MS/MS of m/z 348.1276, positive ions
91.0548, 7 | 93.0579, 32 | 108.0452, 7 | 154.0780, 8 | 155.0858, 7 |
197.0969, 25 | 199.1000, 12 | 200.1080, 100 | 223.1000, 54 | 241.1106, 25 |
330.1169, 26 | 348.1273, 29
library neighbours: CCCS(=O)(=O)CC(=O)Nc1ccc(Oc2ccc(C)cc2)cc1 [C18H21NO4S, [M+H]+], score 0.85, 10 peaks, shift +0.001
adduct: [M+H]+
neutral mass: 347.1191
formula: C18H21NO4S
fragments: 330.1169 C18H20NO3S+; 241.1106 C15H15NO2+; 200.1080 C13H14NO+; 155.0858 C12H11+; 154.0780 C12H10+; 108.0452 C6H6NO+; 93.0579 C6H7N+; 91.0548 C7H7+
rdbe: 9
groups: amide, sulfone, benzene ring
smiles: c1cc(C)cc(Oc2ccc(NC(=O)CS(=O)(=O)CCC)cc2)c1
instrument: Bruker timsTOF Pro 2
collision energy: stepped 20/40/60 eV
ccs: 191.8
